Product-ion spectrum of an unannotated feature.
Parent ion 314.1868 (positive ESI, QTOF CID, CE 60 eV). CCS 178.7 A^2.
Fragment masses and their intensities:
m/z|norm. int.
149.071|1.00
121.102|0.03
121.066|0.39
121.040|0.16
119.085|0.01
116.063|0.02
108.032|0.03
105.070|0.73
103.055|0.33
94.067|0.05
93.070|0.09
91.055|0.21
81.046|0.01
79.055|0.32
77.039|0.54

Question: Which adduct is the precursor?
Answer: [M+H]+
Question: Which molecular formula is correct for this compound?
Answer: C18H23N3O2
Question: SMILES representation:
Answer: CCOc1cc(C)ccc1CNC(=O)c1cnn2c1CCCC2
Question: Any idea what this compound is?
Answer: N-[(2-ethoxy-4-methylphenyl)methyl]-4H,5H,6H,7H-pyrazolo[1,5-a]pyridine-3-carboxamide
